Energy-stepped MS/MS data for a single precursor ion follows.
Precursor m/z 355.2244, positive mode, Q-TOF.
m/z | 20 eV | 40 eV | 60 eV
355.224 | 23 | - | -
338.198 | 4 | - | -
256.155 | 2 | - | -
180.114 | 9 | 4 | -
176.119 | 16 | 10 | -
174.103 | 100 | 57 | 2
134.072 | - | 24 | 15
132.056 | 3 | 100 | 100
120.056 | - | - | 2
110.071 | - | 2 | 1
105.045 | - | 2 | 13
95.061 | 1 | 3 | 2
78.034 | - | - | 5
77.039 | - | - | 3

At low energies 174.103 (C10H12N3+) dominates the spectrum; 132.056 (C7H6N3+) does so at high energies.
ADDUCT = [M+H]+
FRAGMENTS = 176.119 C10H14N3+; 174.103 C10H12N3+; 134.072 C7H8N3+; 132.056 C7H6N3+; 105.045 C6H5N2+
FORMULA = C19H26N6O
SMILES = CC(C)n1ncc2cc(CNC3CCCOC3c3cnn(C)c3)cnc21
